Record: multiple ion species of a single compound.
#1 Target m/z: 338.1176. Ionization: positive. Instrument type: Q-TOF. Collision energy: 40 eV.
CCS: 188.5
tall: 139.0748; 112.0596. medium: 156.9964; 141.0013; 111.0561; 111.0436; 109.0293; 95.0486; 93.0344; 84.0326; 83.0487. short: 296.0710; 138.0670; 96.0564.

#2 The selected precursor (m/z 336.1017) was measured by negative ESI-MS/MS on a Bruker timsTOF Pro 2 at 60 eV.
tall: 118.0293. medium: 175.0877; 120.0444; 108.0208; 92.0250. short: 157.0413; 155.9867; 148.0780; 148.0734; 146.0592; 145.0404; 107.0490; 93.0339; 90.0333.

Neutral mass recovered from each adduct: 337.1103 from 338.1176 as [M+H]+; 337.1090 from 336.1017 as [M-H]-.
State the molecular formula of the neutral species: C15H19N3O4S. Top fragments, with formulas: from the [M-H]- precursor, 108.0208 C4H2N3O-, 92.0250 C4H2N3-. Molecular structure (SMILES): c1cc(S(=O)(=O)Nc2cncn(CC)c2=O)ccc1OC(C)C.
